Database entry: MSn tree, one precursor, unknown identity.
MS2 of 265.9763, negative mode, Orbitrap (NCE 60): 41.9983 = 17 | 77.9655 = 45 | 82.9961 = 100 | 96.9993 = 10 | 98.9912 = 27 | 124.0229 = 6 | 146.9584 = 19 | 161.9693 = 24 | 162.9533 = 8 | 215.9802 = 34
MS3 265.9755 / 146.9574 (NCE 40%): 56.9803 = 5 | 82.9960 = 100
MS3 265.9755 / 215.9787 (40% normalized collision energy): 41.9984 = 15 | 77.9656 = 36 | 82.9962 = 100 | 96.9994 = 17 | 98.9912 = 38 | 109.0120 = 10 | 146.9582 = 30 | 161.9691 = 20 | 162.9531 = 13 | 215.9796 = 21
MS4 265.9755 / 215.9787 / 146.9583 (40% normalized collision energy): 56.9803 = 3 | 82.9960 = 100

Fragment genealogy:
C8H6F2NO3S2-, minus C4H3F2NO gives C4H3O2S2-
C8H6F2NO3S2-, minus CF2 gives C7H6NO3S2-, minus C3H3NO gives C4H3O2S2-
Adduct	[M-H]-
Formula	C8H7F2NO3S2
Smiles	O=C(NS(=O)(=O)c1cccs1)C1CC1(F)F
